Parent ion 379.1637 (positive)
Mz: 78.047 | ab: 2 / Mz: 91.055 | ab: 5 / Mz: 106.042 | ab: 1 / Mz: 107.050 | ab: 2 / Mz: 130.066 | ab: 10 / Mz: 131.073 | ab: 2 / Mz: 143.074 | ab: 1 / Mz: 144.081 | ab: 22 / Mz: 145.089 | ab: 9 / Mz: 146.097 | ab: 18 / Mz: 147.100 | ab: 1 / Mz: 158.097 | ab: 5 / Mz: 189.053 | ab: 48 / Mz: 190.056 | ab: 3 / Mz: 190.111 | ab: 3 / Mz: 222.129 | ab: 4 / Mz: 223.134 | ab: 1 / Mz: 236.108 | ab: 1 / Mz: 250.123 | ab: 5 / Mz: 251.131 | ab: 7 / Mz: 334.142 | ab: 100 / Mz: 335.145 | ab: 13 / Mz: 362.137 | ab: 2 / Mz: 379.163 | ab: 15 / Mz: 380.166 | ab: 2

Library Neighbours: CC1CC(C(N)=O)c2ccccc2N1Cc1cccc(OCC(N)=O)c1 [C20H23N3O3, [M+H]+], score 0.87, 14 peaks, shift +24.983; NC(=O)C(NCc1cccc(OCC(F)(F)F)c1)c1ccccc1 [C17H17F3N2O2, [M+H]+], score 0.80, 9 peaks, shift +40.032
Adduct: [M+H]+
Candidate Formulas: C11H23F4N6O2P (+2.1 ppm), C20H21F3N2O2 (+2.4 ppm), C13H18F4N8O (+6.5 ppm); 101 CHNOPSFCl formulas within 10 ppm
Formula: C20H21F3N2O2
Precursor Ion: C20H22F3N2O2+
Smiles: c1(CN2c3ccccc3C(C(N)=O)CC2C)cccc(OCC(F)(F)F)c1
Instrument: Bruker timsTOF Pro 2
Collision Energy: 20/40/60 eV combined
